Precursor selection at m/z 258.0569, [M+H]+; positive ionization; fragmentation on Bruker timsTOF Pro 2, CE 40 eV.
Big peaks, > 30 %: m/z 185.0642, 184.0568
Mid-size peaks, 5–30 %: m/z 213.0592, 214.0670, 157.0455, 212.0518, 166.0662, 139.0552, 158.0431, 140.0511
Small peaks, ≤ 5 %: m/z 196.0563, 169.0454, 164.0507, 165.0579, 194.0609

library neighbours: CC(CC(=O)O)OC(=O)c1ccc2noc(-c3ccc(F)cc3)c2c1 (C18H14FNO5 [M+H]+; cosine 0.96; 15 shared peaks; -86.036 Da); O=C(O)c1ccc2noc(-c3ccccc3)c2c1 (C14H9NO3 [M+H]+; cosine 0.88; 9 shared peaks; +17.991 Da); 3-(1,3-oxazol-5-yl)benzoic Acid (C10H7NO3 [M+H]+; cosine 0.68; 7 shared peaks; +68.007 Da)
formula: C14H8FNO3
precursor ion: C14H9FNO3+
neutral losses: CO2 (carbon dioxide) to 214.0670; CH2O2 (formic acid (or H2O + CO)) to 212.0518
smiles: O=C(O)c1ccc2noc(-c3ccc(F)cc3)c2c1
